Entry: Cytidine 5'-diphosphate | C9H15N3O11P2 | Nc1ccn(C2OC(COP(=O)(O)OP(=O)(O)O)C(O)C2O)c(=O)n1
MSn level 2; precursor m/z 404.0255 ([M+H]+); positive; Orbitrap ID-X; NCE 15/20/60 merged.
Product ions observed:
- LARGE (> 30 %): 112.0503
- MEDIUM (5–30 %): 97.0282
- SMALL (≤ 5 %): 95.0236	208.0719
